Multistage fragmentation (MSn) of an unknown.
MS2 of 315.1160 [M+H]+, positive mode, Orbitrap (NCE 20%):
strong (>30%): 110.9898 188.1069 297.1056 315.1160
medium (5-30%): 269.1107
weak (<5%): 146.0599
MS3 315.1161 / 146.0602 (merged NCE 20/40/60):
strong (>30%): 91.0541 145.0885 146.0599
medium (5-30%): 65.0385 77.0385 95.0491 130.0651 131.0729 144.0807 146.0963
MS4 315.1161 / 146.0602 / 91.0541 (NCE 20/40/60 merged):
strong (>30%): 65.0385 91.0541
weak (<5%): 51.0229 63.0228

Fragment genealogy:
C17H19N2O2S+, minus C8H11NOS gives C9H8NO+, minus C2HNO gives C7H7+
formula: C17H18N2O2S
smiles: Cc1cc(C)cc(N2CCC(NC(=O)c3cccs3)C2=O)c1
